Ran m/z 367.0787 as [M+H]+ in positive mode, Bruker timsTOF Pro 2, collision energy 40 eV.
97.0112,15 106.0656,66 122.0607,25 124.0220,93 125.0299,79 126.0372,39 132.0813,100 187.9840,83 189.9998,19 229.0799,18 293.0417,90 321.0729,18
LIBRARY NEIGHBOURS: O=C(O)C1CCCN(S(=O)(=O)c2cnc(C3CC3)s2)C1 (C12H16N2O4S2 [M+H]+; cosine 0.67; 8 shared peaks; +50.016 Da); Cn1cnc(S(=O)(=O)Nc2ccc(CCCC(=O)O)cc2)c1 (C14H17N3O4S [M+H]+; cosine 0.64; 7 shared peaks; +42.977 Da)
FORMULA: C16H18N2O4S2
FRAGMENTS: 293.0417 C13H13N2O2S2+, 189.9998 C6H8NO2S2+, 187.9840 C6H6NO2S2+, 132.0813 C9H10N+, 126.0372 C6H8NS+, 125.0299 C6H7NS+, 124.0220 C6H6NS+, 106.0656 C7H8N+
SMILES: CC(Cc1ccc(NS(=O)(=O)c2cnc(C3CC3)s2)cc1)C(=O)O
